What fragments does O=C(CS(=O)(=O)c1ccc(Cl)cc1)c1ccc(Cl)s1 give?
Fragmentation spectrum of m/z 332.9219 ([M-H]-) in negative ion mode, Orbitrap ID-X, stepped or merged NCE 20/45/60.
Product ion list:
60.975 4.6;
63.962 3.2;
80.980 11.0;
116.957 13.4;
125.016 3.2;
126.995 9.6;
150.995 3.0;
166.990 14.8;
188.978 14.8;
197.954 6.4;
214.957 100.0;
296.945 6.6;
332.922 83.7
